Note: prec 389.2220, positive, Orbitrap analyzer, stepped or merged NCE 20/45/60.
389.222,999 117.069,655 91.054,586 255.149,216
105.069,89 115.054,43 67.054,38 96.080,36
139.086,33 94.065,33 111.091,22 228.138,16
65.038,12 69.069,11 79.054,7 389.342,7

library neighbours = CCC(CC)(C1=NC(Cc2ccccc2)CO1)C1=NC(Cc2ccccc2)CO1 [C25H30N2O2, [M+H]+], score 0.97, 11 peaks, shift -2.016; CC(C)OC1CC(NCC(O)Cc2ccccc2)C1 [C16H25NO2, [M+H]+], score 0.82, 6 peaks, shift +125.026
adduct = [M+H]+
neutral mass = 388.2151
candidate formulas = C25H28N2O2 (-0.9 ppm), C18H33F4O2P (-1.8 ppm), C19H33ClF4O (-2.3 ppm), C14H30F2N4O6 (+3.6 ppm), C14H31ClF2N6O2 (-4.6 ppm); 30 CHNOPSFCl formulas within 5 ppm
formula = C25H28N2O2
precursor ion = C25H29N2O2+
smiles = c1ccc(CC2COC(C3(C4=NC(Cc5ccccc5)CO4)CCCC3)=N2)cc1
